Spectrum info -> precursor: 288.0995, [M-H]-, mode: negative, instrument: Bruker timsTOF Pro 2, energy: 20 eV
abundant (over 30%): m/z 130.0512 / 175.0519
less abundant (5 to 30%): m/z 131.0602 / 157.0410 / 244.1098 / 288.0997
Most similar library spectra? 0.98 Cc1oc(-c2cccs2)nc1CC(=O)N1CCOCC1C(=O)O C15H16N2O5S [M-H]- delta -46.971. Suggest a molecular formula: C14H15N3O4. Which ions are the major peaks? 244.1098 C13H14N3O2-, 157.0410 C9H5N2O-, 131.0602 C8H7N2-, 130.0512 C5H8NO3-. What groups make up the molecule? carboxylic acid; amide; pyridine; morpholine; pyrazole. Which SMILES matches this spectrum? O=C(O)C1COCCN1C(=O)Cc1cnn2ccccc12. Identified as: 4-(2-{pyrazolo[1,5-a]pyridin-3-yl}acetyl)morpholine-3-carboxylic acid.
